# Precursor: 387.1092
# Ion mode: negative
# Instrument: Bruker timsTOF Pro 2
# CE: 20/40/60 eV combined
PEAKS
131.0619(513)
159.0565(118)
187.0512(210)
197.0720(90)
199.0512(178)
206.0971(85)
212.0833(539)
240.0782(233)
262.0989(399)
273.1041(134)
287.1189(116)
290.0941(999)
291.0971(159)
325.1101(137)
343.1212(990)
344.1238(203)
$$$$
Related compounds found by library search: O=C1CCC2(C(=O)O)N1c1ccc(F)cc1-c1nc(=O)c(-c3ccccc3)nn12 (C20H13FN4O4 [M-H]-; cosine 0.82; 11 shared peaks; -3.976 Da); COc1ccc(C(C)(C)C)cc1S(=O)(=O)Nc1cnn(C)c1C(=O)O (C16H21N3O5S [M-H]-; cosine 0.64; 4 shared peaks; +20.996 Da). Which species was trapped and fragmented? [M-H]-. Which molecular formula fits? C21H16N4O4. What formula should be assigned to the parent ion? C21H15N4O4-. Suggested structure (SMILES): Cc1cccc2c1N1C(=O)CCC1(C(=O)O)n1nc(-c3ccccc3)c(=O)nc1-2.
